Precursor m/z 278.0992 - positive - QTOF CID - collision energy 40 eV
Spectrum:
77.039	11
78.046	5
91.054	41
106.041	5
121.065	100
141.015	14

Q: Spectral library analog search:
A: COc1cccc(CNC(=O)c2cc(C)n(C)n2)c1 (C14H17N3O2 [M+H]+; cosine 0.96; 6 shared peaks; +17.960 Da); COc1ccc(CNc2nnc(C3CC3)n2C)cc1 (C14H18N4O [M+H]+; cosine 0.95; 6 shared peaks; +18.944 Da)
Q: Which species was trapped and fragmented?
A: [M+H]+
Q: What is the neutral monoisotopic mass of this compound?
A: 277.0914
Q: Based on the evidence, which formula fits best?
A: C15H13F2NO2
Q: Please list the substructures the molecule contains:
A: amide; methoxy; benzene ring; aryl fluoride
Q: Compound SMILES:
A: COc1cccc(CNC(=O)c2cc(F)ccc2F)c1
